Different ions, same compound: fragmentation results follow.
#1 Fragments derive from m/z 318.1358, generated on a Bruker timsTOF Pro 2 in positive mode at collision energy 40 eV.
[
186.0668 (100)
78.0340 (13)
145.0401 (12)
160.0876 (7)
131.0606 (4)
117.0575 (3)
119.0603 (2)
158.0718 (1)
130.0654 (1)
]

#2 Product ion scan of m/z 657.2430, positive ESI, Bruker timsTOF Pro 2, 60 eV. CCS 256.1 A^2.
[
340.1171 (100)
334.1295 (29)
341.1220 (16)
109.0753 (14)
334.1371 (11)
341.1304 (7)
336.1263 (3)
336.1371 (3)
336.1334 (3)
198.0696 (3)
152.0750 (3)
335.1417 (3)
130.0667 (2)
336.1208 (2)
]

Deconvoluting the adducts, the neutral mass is 317.1285 from 318.1358 as [M+H]+, 317.1269 from 657.2430 as [2M+Na]+.
1. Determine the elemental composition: C18H15N5O
2. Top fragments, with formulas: from the [M+H]+ precursor, 186.0668 C10H8N3O+; 160.0876 C9H10N3+; 131.0606 C8H7N2+; 78.0340 C5H4N+
3. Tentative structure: Cc1c(C(=O)Nc2cccc3[nH]ccc23)cnn1-c1ccccn1
